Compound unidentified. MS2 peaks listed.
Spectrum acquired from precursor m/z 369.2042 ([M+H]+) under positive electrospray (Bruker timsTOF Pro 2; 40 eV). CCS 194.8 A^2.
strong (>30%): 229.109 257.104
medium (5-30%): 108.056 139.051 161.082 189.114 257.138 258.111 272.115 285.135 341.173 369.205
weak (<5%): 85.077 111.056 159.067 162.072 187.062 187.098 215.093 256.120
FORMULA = C19H24N6O2
SMILES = CCCc1noc(CCCC(=O)Nc2ccc3nnc(C4CCC4)n3c2)n1
NAME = N-{3-cyclobutyl-[1,2,4]triazolo[4,3-a]pyridin-6-yl}-4-(3-propyl-1,2,4-oxadiazol-5-yl)butanamide
